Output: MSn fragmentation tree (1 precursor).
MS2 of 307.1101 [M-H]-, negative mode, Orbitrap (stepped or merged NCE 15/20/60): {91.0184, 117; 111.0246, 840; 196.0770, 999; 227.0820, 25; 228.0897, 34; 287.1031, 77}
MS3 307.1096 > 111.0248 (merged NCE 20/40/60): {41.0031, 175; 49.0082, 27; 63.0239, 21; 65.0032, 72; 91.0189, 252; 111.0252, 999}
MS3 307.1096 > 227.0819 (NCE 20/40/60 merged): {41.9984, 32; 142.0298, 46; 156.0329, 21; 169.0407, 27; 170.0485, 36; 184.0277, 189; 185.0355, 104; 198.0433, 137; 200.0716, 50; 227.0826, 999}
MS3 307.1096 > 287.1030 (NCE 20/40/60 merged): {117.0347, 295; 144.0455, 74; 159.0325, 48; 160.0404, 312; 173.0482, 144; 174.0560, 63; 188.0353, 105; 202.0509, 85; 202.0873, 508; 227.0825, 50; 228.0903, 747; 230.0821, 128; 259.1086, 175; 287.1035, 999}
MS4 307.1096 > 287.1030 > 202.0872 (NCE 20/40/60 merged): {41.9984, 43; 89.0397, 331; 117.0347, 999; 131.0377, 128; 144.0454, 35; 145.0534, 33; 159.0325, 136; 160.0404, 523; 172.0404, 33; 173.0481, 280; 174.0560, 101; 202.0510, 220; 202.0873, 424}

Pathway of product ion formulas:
C15H16FN2O4- -(C9H12N2O3)-> C6H4FO-
C15H16FN2O4- -(C2H5FO2)-> C13H11N2O2-
C15H16FN2O4- -(FH)-> C15H15N2O4- -(C3H3NO2)-> C12H12NO2-
Which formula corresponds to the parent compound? C15H17FN2O4. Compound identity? 2-fluoro-6-hydroxy-N-(1-methyl-2,5-dioxopyrrolidin-3-yl)-N-propylbenzamide. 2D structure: CCCN(C(=O)c1c(O)cccc1F)C1CC(=O)N(C)C1=O.
